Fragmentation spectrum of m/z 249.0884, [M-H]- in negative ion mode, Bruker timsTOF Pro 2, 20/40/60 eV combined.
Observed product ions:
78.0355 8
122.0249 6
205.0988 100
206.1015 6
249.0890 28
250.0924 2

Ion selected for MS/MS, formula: C12H13N2O4-
Fragment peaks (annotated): 205.0988 C11H13N2O2-; 122.0249 C6H4NO2-; 78.0355 C5H4N-
Mass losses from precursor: CO2 (carbon dioxide) to 205.0988
What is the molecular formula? C12H14N2O4
Any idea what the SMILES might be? O=C(NCC1CCCO1)c1ccnc(C(=O)O)c1
